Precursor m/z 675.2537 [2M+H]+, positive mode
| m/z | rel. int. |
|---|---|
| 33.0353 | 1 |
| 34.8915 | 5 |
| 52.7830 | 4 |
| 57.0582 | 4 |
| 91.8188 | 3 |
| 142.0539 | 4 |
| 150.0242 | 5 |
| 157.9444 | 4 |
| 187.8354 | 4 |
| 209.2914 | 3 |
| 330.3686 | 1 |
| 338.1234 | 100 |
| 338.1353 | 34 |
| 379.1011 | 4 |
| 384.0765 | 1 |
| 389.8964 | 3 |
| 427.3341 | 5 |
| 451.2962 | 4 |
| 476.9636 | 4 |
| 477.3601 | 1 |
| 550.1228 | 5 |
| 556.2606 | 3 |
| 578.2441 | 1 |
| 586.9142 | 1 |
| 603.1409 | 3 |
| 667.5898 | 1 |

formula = C19H16FN3O2
rdbe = 13
smiles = O=C(Cc1cccc(F)c1)Nc1cccc(-c2noc(C3CC3)n2)c1
name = N-[3-(5-cyclopropyl-1,2,4-oxadiazol-3-yl)phenyl]-2-(3-fluorophenyl)acetamide
instrument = Bruker timsTOF Pro 2
collision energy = 20 eV
ccs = 238.9
